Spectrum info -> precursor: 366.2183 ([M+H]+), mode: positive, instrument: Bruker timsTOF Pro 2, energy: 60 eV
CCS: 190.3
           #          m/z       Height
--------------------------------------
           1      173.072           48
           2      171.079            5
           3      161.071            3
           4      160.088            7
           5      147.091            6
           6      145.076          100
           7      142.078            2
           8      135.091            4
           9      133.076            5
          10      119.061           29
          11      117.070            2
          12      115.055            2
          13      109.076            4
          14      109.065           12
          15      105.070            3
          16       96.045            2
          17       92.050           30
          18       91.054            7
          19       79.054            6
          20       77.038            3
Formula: C22H27N3O2
Groups: tertiary amine; pyridine; furan; pyrimidine
Smiles: CCc1ccc(C2CCCCCN2Cc2cc(=O)n3ccc(C)cc3n2)o1
